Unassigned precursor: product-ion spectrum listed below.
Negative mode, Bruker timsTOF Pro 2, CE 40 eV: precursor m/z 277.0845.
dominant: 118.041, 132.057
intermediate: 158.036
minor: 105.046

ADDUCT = [M-H]-
NEUTRAL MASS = 278.0916
PRECURSOR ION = C14H9N6O-
FRAGMENTS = 158.036 C8H4N3O-, 132.057 C7H6N3-, 118.041 C6H4N3-
FORMULA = C14H10N6O
RDBE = 13
GROUPS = amide, benzene ring, pyrazole, pyrimidine
NAME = N-(1H-indazol-7-yl)pyrazolo[1,5-a]pyrimidine-3-carboxamide
SMILES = O=C(Nc1cccc2cn[nH]c12)c1cnn2cccnc12
